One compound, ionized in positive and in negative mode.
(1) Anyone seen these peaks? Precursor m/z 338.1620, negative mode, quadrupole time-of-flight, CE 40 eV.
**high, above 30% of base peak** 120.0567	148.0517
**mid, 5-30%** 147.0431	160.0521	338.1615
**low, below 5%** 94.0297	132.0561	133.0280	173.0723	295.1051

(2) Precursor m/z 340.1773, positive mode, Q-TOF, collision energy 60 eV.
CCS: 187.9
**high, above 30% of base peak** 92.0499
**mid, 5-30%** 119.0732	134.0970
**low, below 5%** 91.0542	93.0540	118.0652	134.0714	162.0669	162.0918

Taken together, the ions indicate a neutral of 339.1693 from 338.1620 as [M-H]-, 339.1700 from 340.1773 as [M+H]+.
Assigned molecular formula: C18H21N5O2. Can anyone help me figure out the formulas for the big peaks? from the [M-H]- precursor, 295.1051 C15H13N5O2-, 160.0521 C8H6N3O-, 148.0517 C7H6N3O-, 132.0561 C7H6N3-, 120.0567 C6H6N3-. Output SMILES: CC(C)Nc1cccc(C(=O)NCCc2nnc(-c3ccco3)[nH]2)c1. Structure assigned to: N-{2-[5-(furan-2-yl)-4H-1,2,4-triazol-3-yl]ethyl}-3-[(propan-2-yl)amino]benzamide.
